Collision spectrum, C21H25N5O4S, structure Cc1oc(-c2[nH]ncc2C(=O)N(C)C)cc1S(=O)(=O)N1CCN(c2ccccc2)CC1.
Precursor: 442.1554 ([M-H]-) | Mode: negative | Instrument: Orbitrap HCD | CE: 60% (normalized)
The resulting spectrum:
**S (above 30% of base peak)** 174.066 64.970 [HO2S-]
**M (5-30%)** 225.069 [C10H13N2O2S-] 217.085 216.077 202.061 188.082 172.027 159.056 158.035 148.051 145.040 144.032 131.061 [C8H7N2-] 92.050 [C6H6N-] 63.962 [O2S-]
